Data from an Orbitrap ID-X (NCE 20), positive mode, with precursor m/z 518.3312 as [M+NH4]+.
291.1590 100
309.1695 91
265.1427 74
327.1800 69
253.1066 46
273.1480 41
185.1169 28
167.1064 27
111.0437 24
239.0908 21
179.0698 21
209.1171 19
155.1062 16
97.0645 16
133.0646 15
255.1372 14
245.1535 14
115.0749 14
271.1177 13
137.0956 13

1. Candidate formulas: C26H44O9 (-2.3 ppm), C20H42F2N6O4S (+3.5 ppm), C23H38F6N4O (+4.8 ppm); 67 CHNOPSFCl formulas within 5 ppm
2. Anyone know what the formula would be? C26H44O9
3. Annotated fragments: 327.1800 C17H27O6+; 309.1695 C17H25O5+; 291.1590 C17H23O4+; 273.1480 C17H21O3+; 265.1427 C15H21O4+; 253.1066 C13H17O5+; 185.1169 C10H17O3+; 167.1064 C10H15O2+
4. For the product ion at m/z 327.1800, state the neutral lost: C9H21NO3
5. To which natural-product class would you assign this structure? Polyketides > Linear polyketides > Open-chain polyketides
6. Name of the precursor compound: Mupirocin
7. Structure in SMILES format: CC(=CC(=O)OCCCCCCCCC(=O)O)CC1OCC(CC2OC2C(C)C(C)O)C(O)C1O
8. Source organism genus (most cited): Pseudomonas
